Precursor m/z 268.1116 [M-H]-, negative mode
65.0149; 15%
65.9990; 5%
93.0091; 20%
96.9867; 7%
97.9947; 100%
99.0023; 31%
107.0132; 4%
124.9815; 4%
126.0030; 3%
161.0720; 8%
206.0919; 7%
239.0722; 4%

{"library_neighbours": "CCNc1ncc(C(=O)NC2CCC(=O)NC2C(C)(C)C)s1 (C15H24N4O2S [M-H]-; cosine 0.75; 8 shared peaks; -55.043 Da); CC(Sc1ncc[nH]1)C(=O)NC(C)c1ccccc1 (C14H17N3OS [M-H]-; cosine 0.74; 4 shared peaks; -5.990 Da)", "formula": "C12H19N3O2S", "smiles": "CCNc1ncc(C(=O)NC2CCCCC2O)s1", "instrument": "Bruker timsTOF Pro 2", "collision_energy": "60 eV", "ccs": "167.7"}
